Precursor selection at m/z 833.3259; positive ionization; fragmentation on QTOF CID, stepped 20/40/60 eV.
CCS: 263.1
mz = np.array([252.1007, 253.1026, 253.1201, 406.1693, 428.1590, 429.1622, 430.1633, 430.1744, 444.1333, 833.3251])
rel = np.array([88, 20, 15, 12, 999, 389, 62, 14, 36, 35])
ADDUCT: [2M+Na]+
FORMULA: C23H23N3O4
FRAGMENTS: 428.1590 C23H23N3NaO4+
RDBE: 14
SMILES: CC(C)c1ccc(N2CCC(C(=O)OCc3cc(=O)n4ccccc4n3)C2=O)cc1
NAME: {4-oxo-4H-pyrido[1,2-a]pyrimidin-2-yl}methyl 2-oxo-1-[4-(propan-2-yl)phenyl]pyrrolidine-3-carboxylate
